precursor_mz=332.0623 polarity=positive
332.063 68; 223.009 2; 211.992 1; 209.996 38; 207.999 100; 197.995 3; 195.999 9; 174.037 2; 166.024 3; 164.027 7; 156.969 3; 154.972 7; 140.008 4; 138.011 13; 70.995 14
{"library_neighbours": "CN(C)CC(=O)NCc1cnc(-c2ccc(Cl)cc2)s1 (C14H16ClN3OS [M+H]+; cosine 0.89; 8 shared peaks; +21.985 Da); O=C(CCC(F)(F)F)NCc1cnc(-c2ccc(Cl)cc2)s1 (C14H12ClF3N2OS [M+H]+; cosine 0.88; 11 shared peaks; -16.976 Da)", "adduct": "[M+H]+", "neutral_mass": "331.0546", "formula": "C16H14ClN3OS", "smiles": "N#CC1(CC(=O)NCc2cnc(-c3ccc(Cl)cc3)s2)CC1", "name": "N-{[2-(4-chlorophenyl)-1,3-thiazol-5-yl]methyl}-2-(1-cyanocyclopropyl)acetamide", "instrument": "Bruker timsTOF Pro 2", "collision_energy": "20/40/60 eV combined", "ccs": "176.1"}
